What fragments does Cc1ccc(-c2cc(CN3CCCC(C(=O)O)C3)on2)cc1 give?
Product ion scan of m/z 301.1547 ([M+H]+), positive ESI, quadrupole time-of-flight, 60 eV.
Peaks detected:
strong (>30%): 84.080 91.054 99.045 118.065 142.087
medium (5-30%): 67.054 71.049 80.050 81.033 94.065 96.081 114.091 115.054 119.049 124.074 144.081
Ion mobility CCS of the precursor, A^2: 179.6
